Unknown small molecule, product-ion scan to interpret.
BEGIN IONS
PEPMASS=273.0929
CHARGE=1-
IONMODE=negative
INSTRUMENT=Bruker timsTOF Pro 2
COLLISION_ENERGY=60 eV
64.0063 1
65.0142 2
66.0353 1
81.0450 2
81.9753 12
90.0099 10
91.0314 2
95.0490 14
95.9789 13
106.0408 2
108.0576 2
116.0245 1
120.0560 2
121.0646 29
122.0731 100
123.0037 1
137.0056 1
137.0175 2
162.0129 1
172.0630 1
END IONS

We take [M-H]-, so the intact neutral weighs 273.0929 + 1.0073 = 274.1002 Da.
Got 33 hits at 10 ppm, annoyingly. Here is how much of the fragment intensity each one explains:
C12H14N6S +0.4 ppm, 100%
C11H16ClFN4O +1.9 ppm, 99%
C11H18N2O4S +5.3 ppm, 100%
C11H19ClN4S -6.3 ppm, 99%
Tied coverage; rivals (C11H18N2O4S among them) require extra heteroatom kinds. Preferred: C12H14N6S, +0.4 ppm, RDBE 9.
What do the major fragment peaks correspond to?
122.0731 C6H8N3-, loss of C6H5N3S
121.0646 C6H7N3-, loss of C6H6N3S
95.0490 C4H5N3-, loss of C8H8N3S
Interpreted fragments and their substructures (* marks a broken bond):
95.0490 *C(*)c1n[nH]c(C)n1
Which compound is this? 3-methyl-5-[3-(5-methyl-1H-1,2,4-triazol-3-yl)pyrrolidin-1-yl]-1,2-thiazole-4-carbonitrile, C12H14N6S, SMILES n1sc(N2CCC(c3n[nH]c(C)n3)C2)c(C#N)c1C.
